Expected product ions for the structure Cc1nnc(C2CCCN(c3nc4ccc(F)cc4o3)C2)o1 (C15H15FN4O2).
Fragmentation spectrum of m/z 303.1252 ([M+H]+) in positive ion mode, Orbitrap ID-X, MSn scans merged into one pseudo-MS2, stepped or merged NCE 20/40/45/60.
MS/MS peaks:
mz = [151.086, 303.125, 67.054, 219.093, 65.038, 41.039, 191.061, 95.049]
intensity = [100, 71, 20, 9, 8, 6, 6, 6]
ion = ["C8H11N2O+", "C15H16FN4O2+", "C5H7+", "C12H12FN2O+", "C5H5+", "C3H5+", "C10H8FN2O+", ""]
